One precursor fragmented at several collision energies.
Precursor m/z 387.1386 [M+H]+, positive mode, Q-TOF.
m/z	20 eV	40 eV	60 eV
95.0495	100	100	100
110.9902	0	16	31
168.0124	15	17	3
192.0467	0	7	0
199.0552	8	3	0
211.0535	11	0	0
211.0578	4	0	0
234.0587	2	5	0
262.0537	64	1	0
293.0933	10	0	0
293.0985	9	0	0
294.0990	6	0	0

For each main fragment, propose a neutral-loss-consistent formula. 262.0537 C13H12NO3S+; 211.0535 C9H11N2O2S+; 168.0124 C7H6NO2S+; 110.9902 C5H3OS+; 95.0495 C6H7O+
Molecular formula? C20H22N2O4S
Give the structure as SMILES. Cc1ccc(CN(C)C(=O)c2ccc(C(=O)N(C)Cc3ccc(C)o3)s2)o1
Molecule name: N2,N5-dimethyl-N2,N5-bis[(5-methylfuran-2-yl)methyl]thiophene-2,5-dicarboxamide
